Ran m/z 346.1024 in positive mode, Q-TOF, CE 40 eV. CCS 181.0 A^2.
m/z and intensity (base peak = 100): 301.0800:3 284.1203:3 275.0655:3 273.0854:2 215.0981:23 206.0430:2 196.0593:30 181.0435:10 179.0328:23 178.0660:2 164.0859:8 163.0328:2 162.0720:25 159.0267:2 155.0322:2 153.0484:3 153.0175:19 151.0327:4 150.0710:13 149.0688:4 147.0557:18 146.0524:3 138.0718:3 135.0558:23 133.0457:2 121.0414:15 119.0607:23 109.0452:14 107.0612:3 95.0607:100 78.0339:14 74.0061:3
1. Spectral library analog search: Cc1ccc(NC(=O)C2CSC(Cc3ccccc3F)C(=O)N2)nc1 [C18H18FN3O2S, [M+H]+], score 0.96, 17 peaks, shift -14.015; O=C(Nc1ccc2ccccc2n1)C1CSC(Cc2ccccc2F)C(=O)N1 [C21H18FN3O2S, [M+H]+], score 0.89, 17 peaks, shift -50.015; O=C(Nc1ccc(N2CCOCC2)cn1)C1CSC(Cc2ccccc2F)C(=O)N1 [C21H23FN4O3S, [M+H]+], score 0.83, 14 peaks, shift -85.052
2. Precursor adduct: [M+H]+
3. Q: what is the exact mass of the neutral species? 345.0947
4. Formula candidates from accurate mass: C17H16FN3O2S (+1.2 ppm), C16H15N3O6 (-2.8 ppm), C9H21ClFN7S2 (-6.1 ppm); 81 CHNOPSFCl formulas within 10 ppm
5. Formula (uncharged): C17H16FN3O2S
6. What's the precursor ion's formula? C17H17FN3O2S+
7. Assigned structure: O=C(Nc1ccccn1)C1CSC(Cc2ccccc2F)C(=O)N1
